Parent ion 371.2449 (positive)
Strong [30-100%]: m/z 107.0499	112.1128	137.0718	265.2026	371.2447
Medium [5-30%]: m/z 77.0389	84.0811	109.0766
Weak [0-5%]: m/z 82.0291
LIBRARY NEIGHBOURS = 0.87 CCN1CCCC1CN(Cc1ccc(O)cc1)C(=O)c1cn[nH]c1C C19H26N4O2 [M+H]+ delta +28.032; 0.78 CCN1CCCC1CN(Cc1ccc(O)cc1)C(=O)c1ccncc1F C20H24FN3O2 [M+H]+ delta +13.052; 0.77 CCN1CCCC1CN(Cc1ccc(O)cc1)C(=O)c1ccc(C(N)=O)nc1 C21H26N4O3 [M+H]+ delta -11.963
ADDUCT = [M+H]+
CANDIDATE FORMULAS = C14H30N10S (+0.2 ppm), C12H32FN8O2P (+1.7 ppm), C21H30N4O2 (+2.0 ppm), C20H34O6 (+5.6 ppm), C14H27FN10O (+6.2 ppm); 36 CHNOPSFCl formulas within 10 ppm
FORMULA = C21H30N4O2
SMILES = CCc1nn(C)cc1C(=O)N(Cc1ccc(O)cc1)CC1CCCN1CC
NAME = 3-ethyl-N-[(1-ethylpyrrolidin-2-yl)methyl]-N-[(4-hydroxyphenyl)methyl]-1-methyl-1H-pyrazole-4-carboxamide
INSTRUMENT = Bruker timsTOF Pro 2
COLLISION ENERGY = 20/40/60 eV combined
CCS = 192.4
